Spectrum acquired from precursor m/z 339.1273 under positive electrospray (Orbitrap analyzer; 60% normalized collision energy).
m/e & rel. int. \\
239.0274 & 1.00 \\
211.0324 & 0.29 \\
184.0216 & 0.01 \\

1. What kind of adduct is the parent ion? [M+H]+
2. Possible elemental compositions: C9H22Cl2F2N6O (0.0 ppm), C18H18N4OS (-0.3 ppm), C12H23ClF4N2S (-1.9 ppm), C15H24F2O2S2 (+4.3 ppm), C7H21ClF2N8OS (-4.6 ppm); 35 CHNOPSFCl formulas within 5 ppm
3. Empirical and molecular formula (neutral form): C18H18N4OS
4. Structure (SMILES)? c1cccc2nc(-c3ncccc3C(=O)N3CCN(C)CC3)sc12
